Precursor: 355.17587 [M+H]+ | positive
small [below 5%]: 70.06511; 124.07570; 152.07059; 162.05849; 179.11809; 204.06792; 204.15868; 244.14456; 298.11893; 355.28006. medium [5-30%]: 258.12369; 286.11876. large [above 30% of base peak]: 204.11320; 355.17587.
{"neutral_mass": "354.1692", "formula": "C19H22N4O3", "fragments": "286.11876 C15H16N3O3+; 258.12369 C14H16N3O2+; 204.11320 C11H14N3O+", "groups": "lactam; pyridine", "smiles": "CC1CCCc2cc(-c3noc(C4CC(=O)N(C5CC5)C4)n3)c(=O)[nH]c21", "instrument": "Orbitrap ID-X", "collision_energy": "NCE 20"}
